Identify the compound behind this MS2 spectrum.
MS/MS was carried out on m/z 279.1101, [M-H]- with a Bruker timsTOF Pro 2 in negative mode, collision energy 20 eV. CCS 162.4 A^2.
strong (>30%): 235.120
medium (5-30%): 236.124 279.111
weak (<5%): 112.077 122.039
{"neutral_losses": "CO2 (carbon dioxide) to 235.120", "formula": "C12H16N4O4", "smiles": "C1CCCC(=O)N1CC(=O)Nc1cnn(CC(=O)O)c1"}
